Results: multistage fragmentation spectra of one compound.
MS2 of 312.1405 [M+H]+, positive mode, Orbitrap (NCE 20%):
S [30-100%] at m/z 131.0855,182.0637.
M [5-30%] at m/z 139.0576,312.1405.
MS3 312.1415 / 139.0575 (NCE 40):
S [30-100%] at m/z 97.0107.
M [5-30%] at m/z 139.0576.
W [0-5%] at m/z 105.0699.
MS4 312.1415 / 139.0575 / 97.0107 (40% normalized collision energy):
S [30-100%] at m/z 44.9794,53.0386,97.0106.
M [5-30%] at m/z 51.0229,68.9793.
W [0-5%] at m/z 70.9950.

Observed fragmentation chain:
C19H22NOS+, minus C11H11NO gives C8H11S+, minus C3H6 gives C5H5S+
{"formula": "C19H21NOS", "smiles": "O=C(NC1CCCc2ccccc21)c1csc2c1CCCC2", "name": "N-(1,2,3,4-tetrahydronaphthalen-1-yl)-4,5,6,7-tetrahydro-1-benzothiophene-3-carboxamide"}
